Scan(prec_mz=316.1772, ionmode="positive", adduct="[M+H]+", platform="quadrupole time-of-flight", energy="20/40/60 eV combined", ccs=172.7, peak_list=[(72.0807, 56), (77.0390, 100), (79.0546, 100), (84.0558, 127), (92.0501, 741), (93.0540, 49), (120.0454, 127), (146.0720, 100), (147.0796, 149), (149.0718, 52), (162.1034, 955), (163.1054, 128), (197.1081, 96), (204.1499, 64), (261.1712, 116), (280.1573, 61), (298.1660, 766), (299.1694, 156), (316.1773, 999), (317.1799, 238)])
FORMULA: C16H21N5O2
SMILES: Cc1cccnc1C(=O)NCC1CC(c2nncn2C)CC1O
